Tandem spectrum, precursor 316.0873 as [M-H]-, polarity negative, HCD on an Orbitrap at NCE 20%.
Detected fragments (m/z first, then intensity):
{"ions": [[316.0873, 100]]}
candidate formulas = C14H15N5O2S (-0.2 ppm), C9H18F2N3O5P (-2.0 ppm), C9H18F3N5S2 (-3.1 ppm), C16H16ClN3O2 (+4.6 ppm); 28 CHNOPSFCl formulas within 5 ppm
formula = C14H15N5O2S
rdbe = 10
